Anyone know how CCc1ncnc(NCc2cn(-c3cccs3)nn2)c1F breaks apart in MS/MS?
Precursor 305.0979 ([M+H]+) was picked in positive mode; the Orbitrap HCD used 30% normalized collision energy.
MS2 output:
- S (above 30% of base peak): 136.022 142.078 [C6H9FN3+]
- M (5-30%): 154.078 [C7H9FN3+] 277.093
- W (below 5%): 109.011 168.094 179.086 257.086 305.099 [C13H14FN6S+]
